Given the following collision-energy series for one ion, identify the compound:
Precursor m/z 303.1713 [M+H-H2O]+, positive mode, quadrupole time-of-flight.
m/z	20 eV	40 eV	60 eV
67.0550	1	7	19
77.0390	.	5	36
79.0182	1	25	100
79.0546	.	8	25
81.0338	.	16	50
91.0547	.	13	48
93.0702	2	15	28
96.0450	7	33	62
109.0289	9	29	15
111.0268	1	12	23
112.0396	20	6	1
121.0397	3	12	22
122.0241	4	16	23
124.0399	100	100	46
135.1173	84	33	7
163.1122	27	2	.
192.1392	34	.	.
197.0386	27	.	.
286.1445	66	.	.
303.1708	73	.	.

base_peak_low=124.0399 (C6H6NO2+); base_peak_high=79.0182 (C5H3O+)
Identify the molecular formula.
C17H24N2O4
Candidate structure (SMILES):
NC(=O)c1ccc(CNC(=O)C2CC(O)(C3CCCCC3)C2)o1
